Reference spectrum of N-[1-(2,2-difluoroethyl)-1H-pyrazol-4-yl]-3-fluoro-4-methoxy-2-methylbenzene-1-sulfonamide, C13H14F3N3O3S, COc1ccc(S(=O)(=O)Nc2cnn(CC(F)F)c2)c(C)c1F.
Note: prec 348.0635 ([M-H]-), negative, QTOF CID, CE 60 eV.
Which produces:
[150.036,999], [124.033,827], [139.057,556], [119.051,416]
[216.064,322], [140.028,251], [104.027,199], [89.041,158]
[91.056,124], [169.047,111], [203.020,80], [102.035,58]
[152.053,57], [176.051,52], [196.058,41], [93.035,41]
[201.046,29], [128.981,28], [204.056,28]
